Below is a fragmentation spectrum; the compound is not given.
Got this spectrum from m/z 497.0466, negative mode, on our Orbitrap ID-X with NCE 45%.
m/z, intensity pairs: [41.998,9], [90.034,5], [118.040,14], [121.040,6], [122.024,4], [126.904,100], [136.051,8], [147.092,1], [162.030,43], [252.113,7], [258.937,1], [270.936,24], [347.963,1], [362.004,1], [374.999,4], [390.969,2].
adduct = [M-H]-
formula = C22H19IN4O2
smiles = Cc1ccc(C2Nc3ccc(I)cc3C(=O)N2NC(=O)c2ccncc2)c(C)c1
